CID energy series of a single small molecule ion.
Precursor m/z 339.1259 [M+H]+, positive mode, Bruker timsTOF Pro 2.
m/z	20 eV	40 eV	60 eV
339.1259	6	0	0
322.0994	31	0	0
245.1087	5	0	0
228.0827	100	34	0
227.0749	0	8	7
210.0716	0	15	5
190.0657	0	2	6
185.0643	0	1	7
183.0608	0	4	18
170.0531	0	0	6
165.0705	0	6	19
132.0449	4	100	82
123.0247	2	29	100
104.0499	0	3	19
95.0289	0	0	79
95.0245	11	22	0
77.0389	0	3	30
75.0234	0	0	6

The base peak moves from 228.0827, C14H11FNO+, at the lowest energy to 123.0247, C7H4FO+, at the highest.
Question: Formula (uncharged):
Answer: C18H15FN4O2
Question: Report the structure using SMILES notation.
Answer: O=C(NCc1cccc(NC(=O)c2cccc(F)c2)c1)c1cn[nH]c1
